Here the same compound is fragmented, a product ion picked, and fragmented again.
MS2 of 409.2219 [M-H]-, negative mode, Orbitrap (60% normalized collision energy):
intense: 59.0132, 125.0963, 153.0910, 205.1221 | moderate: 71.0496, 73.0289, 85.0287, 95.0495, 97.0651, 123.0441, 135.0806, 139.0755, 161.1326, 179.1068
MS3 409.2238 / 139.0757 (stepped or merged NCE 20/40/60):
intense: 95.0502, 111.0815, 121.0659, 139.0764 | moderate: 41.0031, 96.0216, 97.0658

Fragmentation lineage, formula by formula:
C22H33O7-, minus C14H22O5 gives C8H11O2-
What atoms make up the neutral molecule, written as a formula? C22H34O7. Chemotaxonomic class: Lipids and lipid-like molecules > Prenol lipids. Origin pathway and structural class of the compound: Terpenoids; Diterpenoids; Labdane diterpenoids. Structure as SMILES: C=CC1(C)CC(=O)C2(O)C(C)(O1)C(O)C(OC(C)=O)C1C(C)(C)CCC(O)C12C. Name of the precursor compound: Isoforskolin.
